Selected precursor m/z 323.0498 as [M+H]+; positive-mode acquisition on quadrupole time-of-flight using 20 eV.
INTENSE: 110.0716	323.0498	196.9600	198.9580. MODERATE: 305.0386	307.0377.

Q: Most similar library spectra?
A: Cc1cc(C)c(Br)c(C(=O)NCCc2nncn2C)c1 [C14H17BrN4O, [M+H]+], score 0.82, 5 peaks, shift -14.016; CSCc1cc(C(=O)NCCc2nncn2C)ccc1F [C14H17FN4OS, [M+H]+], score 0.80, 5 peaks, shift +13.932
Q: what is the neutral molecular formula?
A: C13H15BrN4O
Q: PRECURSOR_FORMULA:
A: C13H16BrN4O+
Q: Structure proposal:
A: Cc1cc(Br)ccc1C(=O)NCCc1nncn1C
